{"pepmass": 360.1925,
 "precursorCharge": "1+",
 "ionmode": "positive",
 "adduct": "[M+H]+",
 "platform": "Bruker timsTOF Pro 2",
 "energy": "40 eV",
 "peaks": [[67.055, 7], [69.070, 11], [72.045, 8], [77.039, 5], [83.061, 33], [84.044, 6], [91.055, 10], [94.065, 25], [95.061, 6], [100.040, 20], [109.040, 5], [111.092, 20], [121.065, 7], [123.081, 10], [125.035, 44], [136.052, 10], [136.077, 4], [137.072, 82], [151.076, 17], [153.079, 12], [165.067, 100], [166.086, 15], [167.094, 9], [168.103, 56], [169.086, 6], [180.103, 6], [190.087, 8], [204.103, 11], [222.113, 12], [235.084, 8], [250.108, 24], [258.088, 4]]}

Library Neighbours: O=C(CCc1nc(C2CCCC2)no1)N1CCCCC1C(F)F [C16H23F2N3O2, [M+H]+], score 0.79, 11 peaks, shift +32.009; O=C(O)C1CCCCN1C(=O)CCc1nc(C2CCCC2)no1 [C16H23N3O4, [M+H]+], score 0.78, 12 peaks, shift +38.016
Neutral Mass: 359.1845
Formula: C19H25N3O4
Fragments: 168.103 C9H14NO2+; 165.067 C8H9N2O2+; 137.072 C7H9N2O+; 125.035 C5H5N2O2+; 83.061 C4H7N2+
Rdbe: 9
Smiles: N(C(=O)CCc1nc(C2CCCC2)no1)c1cc(OC)c(C)c(OC)c1
